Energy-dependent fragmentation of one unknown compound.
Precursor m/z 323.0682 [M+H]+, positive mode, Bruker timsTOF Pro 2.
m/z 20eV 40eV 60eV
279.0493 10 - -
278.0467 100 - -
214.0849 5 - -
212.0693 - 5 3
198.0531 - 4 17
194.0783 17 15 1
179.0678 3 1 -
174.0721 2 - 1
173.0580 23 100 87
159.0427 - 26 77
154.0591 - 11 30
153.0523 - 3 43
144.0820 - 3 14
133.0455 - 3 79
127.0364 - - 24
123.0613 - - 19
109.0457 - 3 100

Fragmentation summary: 278.0467 C11H11F3NO2S+; 159.0427 C8H6F3+
Identify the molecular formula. C12H13F3N2O3S
2D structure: Cc1cc(C(F)(F)F)ccc1S(=O)(=O)NC1(C(N)=O)CC1
